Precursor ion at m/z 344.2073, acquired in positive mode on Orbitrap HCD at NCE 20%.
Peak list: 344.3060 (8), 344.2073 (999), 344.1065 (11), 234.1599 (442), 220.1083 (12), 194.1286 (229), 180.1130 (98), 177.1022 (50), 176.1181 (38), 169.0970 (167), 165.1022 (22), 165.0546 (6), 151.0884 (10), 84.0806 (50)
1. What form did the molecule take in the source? [M+H]+
2. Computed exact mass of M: 343.2008
3. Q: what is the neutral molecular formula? C18H25N5O2
4. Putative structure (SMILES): Cc1ccc(OCC2CCN(C(=O)c3cc(C(C)(C)C)[nH]n3)C2)nn1
